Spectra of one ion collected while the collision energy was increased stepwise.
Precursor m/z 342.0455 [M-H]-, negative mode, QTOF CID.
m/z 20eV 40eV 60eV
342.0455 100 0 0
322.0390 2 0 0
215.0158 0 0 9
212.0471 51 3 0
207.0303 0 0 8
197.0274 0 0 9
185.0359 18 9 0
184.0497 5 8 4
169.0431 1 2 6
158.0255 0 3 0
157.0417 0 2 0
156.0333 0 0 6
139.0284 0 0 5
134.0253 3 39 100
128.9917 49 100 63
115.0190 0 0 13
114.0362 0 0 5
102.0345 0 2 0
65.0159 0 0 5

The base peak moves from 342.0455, C17H10ClFN3O2-, at the lowest energy to 134.0253, C7H4NO2-, at the highest.
Which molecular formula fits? C17H11ClFN3O2
Structure, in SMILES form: O=C(Nc1cccc(Oc2cccnn2)c1)c1cc(Cl)ccc1F
